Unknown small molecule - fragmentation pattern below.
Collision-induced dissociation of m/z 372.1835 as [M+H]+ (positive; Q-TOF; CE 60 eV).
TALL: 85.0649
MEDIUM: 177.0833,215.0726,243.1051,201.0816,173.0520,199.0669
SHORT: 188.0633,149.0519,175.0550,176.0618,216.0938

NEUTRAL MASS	371.1758
PRECURSOR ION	C19H23FN5O2+
FRAGMENTS	243.1051 C13H12FN4+; 215.0726 C11H8FN4+; 201.0816 C12H10FN2+; 199.0669 C12H8FN2+; 188.0633 C10H7FN3+; 173.0520 C10H6FN2+; 85.0649 C5H9O+
FORMULA	C19H22FN5O2
RDBE	11
GROUPS	amide, aniline nitrogen, nitrile, benzene ring, pyrazole, aryl fluoride
SMILES	c1(C#N)c(CCCNC(=O)C2(C)CCCO2)nn(-c2ccc(F)cc2)c1N
